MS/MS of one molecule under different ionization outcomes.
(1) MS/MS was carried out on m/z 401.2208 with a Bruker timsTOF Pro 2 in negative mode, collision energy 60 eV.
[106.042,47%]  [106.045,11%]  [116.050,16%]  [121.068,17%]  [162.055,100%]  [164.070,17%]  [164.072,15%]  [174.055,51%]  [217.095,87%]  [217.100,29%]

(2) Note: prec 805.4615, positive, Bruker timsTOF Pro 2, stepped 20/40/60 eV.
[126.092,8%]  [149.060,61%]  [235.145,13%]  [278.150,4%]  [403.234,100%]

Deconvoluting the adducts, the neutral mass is 402.2281 from 401.2208 as [M-H]-, 402.2271 from 805.4615 as [2M+H]+.
Q: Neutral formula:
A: C21H30N4O4
Q: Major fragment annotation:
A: from the [M-H]- precursor, 217.100 C12H13N2O2-, 174.055 C10H8NO2-, 162.055 C9H8NO2-, 116.050 C8H6N-, 106.042 C5H4N3-
Q: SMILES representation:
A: CCCN1CC(NC(=O)N2CCN(C(=O)c3ccc(C)c(OC)c3)CC2)CC1=O
